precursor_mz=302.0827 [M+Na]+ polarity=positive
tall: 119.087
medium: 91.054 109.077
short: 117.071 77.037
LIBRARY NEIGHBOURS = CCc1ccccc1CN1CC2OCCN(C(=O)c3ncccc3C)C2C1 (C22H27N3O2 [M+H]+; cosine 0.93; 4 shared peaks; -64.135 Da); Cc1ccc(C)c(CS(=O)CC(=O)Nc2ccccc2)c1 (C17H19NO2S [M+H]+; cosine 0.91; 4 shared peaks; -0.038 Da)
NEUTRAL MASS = 279.0929
FORMULA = C14H17NO3S
FRAGMENTS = 119.087 C9H11+, 91.054 C7H7+
DIAGNOSTIC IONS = 91.054 = benzyl/tropylium
GROUPS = sulfone; benzene ring
SMILES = c1(CS(=O)(=O)Cc2cc(C)on2)cc(C)ccc1C
INSTRUMENT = Bruker timsTOF Pro 2
COLLISION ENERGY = 40 eV
CCS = 169.7
